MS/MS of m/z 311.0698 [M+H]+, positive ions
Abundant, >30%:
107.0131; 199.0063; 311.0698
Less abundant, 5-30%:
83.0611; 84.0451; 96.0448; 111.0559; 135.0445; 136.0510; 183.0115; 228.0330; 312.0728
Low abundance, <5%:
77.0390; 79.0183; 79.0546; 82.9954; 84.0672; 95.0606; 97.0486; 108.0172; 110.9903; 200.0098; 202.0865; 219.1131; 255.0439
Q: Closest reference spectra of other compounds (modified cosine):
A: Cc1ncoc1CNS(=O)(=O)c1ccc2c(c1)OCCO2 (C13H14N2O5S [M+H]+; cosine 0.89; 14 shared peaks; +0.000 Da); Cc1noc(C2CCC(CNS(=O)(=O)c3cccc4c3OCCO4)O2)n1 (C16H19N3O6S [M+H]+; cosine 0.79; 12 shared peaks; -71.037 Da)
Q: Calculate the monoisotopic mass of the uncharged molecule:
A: 310.0623
Q: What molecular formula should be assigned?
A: C13H14N2O5S
Q: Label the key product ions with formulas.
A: 199.0063 C8H7O4S+, 135.0445 C8H7O2+, 107.0131 C6H3O2+, 96.0448 C5H6NO+, 84.0451 C4H6NO+
Q: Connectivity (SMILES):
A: Cc1ncoc1CNS(=O)(=O)c1cccc2c1OCCO2
Q: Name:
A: N-[(4-methyl-1,3-oxazol-5-yl)methyl]-2,3-dihydro-1,4-benzodioxine-5-sulfonamide
Q: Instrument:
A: Bruker timsTOF Pro 2
Q: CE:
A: stepped 20/40/60 eV
Q: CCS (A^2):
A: 171.0
